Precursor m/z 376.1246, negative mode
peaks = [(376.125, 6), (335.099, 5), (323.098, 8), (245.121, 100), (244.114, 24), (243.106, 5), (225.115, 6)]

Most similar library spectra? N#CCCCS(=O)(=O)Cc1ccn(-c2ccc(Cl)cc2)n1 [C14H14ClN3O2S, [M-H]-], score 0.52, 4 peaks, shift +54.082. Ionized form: [M-H]-. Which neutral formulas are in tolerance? C17H20FN5O2S (-0.8 ppm), C15H19F4N5S (+5.7 ppm), C11H19N7O8 (+6.3 ppm); 102 CHNOPSFCl formulas within 10 ppm. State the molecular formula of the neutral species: C17H20FN5O2S. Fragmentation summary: 335.099 C15H16FN4O2S-, 323.098 C14H16FN4O2S-, 245.121 C13H14FN4-, 243.106 C13H12FN4-, 225.115 C13H13N4-. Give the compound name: 3-cyano-N-(4-fluoro-3-{5H,6H,7H,8H,9H-[1,2,4]triazolo[4,3-a]azepin-3-yl}phenyl)propane-1-sulfonamide. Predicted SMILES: N#CCCCS(=O)(=O)Nc1ccc(F)c(-c2nnc3n2CCCCC3)c1. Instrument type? Bruker timsTOF Pro 2. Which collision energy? 40 eV. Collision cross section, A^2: 190.0.
